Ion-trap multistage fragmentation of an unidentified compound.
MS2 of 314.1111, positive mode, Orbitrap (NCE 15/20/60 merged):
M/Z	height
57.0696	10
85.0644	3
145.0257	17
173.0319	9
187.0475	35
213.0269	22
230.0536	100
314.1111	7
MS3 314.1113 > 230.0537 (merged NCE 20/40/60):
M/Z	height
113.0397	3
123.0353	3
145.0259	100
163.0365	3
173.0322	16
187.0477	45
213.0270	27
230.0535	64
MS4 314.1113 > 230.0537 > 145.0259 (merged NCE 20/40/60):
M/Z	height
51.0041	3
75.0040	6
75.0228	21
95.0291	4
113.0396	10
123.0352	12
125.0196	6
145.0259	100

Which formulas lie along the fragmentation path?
C14H15F3N3O2+ -(C5H8O)-> C9H7F3N3O+ -(C2H3N3O)-> C7H4F3+
What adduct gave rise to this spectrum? [M+H]+. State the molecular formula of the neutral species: C14H14F3N3O2. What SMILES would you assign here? c1(-c2nnc(NC(=O)CCCC)o2)ccc(C(F)(F)F)cc1.
